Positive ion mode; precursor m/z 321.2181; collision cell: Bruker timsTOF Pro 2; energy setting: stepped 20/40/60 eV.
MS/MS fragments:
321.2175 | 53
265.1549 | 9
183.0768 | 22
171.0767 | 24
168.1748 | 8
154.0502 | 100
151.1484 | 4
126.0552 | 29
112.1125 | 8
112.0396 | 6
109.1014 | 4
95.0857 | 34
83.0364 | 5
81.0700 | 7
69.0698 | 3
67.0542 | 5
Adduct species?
[M+H]+
What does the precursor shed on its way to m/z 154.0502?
C11H21N
Neutral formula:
C18H28N2O3
In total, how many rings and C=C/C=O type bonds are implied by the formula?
6
Annotated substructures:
amide, methoxy
Propose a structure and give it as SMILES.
COc1cc(CCC(=O)N2CC3(CCCCC3)C2C(C)C)on1
Title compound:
3-(3-methoxy-1,2-oxazol-5-yl)-1-[1-(propan-2-yl)-2-azaspiro[3.5]nonan-2-yl]propan-1-one
